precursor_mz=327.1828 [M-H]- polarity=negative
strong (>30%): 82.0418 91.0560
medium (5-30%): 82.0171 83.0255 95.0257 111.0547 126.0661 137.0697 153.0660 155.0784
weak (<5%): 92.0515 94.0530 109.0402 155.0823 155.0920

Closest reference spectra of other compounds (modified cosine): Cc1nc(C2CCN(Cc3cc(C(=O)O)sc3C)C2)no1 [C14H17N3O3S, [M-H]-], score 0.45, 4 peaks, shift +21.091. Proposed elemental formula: C18H24N4O2. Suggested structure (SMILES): CC(O)Cc1cn(CC(=O)NC(Cc2ccccc2)C2CC2)nn1. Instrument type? Bruker timsTOF Pro 2. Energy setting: 60 eV. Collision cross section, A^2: 185.6.
